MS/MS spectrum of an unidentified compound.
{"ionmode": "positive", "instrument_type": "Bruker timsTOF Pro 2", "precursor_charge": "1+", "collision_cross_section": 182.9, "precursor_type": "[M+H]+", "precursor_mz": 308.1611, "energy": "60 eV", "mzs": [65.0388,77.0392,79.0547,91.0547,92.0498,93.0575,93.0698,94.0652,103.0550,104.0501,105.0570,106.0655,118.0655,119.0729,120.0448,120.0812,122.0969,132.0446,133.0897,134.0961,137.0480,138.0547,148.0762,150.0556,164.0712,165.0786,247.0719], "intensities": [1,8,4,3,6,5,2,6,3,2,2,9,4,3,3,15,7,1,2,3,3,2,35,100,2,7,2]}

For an [M+H]+ ion, the uncharged species has mass 308.1611 - 1.0073 = 307.1538 Da.
22 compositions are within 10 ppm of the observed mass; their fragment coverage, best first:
C15H21N3O4 +2.0 ppm, 95%
C13H18FN7O -6.1 ppm, 55%
C15H22ClN5 -8.3 ppm, 52%
C10H19F2N7O2 -9.8 ppm, 35%
C16H22FN3S +6.4 ppm, 33%
Best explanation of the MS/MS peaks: C15H21N3O4 (+2.0 ppm, RDBE 7).
Identify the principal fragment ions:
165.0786 C9H11NO2+, loss of C6H11N2O2
148.0762 C9H10NO+, loss of C6H12N2O3
122.0969 C8H12N+, loss of C7H10N2O4
120.0812 C8H10N+, loss of C7H12N2O4
118.0655 C8H8N+, loss of C7H14N2O4
79.0547 C6H7+, loss of C9H15N3O4
77.0392 C6H5+, loss of C9H17N3O4; phenyl
Likely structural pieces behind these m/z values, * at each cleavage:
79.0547 *c1ccc(*)cc1
77.0392 *c1ccc(*)cc1
Compound: CCN(CC)c1ccc(C(=O)OC(C)C(=O)NC(N)=O)cc1; Formula: C15H21N3O4
